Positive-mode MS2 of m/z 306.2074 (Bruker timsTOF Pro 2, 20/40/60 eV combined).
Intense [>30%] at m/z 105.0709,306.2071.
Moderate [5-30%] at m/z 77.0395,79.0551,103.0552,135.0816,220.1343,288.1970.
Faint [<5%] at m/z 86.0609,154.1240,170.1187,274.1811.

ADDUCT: [M+H]+
FORMULA: C18H27NO3
SMILES: COCc1cccc(CN2CCOCC2C2CCCC2O)c1
